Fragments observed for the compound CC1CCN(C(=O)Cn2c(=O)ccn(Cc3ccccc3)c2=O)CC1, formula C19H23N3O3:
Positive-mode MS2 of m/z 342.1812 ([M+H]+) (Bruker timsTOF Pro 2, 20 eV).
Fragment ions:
342.1829 11 C19H24N3O3+
243.0771 100 C13H11N2O3+
215.0824 30 C12H11N2O2+
100.1131 13 C6H14N+
91.0552 4 C7H7+
CCS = 181.2
